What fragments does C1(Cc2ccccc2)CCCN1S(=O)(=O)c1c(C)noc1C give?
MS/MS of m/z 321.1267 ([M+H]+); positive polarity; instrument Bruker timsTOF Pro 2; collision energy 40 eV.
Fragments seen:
70.065 | 4%; 91.055 | 82%; 105.070 | 6%; 115.055 | 4%; 117.071 | 28%; 117.996 | 75%; 119.991 | 3%; 129.070 | 7%; 130.077 | 7%; 143.086 | 4%; 145.102 | 22%; 160.007 | 100%; 160.113 | 5%; 162.003 | 7%; 229.064 | 4%
